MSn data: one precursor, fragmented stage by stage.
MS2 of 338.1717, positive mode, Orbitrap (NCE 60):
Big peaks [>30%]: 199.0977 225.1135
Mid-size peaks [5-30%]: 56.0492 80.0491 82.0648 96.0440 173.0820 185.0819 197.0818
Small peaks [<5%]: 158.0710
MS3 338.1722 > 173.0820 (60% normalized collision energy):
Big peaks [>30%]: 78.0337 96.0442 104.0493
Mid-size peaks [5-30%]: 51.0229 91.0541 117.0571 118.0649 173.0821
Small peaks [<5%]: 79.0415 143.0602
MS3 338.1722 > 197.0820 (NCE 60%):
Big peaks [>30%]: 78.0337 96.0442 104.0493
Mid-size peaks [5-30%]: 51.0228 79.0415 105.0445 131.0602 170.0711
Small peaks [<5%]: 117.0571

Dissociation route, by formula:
C17H20N7O+ -(C8H11N3O)-> C9H9N4+
C17H20N7O+ -(C6H11N3O)-> C11H9N4+
ADDUCT	[M+H]+
FORMULA	C17H19N7O
SMILES	c1(-c2ccc(N3CCN(Cc4nc(C)no4)CC3)nn2)ccccn1
